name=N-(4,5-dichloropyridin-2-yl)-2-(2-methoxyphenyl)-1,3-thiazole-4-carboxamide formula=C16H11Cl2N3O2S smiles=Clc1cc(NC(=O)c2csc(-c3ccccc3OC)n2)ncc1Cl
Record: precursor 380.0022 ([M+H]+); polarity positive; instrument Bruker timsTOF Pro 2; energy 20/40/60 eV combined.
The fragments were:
# +++ (30-100%)
218.0276 [C11H8NO2S+]
# ++ (5-30%)
91.0554 [C7H7+]	146.0622	190.0329 [C10H8NOS+]	379.9968
# + (0-5%)
103.0558	137.0045	163.0213
